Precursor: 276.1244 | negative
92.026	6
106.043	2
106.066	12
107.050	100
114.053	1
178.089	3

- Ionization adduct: [M-H]-
- Formulas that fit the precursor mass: C15H19NO4 (+1.0 ppm), C8H16F5N5 (-3.3 ppm), C16H15N5 (-3.9 ppm), C10H19F4NO3 (+5.7 ppm); 15 CHNOPSFCl formulas within 10 ppm
- Molecular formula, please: C15H19NO4
- Elemental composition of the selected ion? C15H18NO4-
- Major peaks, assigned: 178.089 C10H12NO2-; 107.050 C7H7O-; 106.066 C7H8N-; 92.026 C6H4O-
- Predicted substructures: carboxylic acid; amide; benzene ring; pyrrolidine
- Structure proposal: c1c(C)cccc1OC(C)C(=O)N1CCC(C(=O)O)C1
- Instrument: Bruker timsTOF Pro 2
- Which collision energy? 40 eV
- CCS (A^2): 180.2
